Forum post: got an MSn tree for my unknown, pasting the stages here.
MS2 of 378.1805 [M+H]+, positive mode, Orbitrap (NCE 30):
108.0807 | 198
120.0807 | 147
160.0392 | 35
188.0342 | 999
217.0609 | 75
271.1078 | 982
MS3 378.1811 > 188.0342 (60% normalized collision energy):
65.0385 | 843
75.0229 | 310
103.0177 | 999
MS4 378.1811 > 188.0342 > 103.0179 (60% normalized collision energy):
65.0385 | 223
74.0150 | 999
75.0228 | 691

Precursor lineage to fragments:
C22H24N3O3+ -(C12H18N2)-> C10H6NO3+ -(C3H3NO2)-> C7H3O+
- Formula: C22H23N3O3
- Identify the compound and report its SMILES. CN1C(=O)c2ccc(C(=O)N3CCC(N(C)c4ccccc4)CC3)cc2C1=O
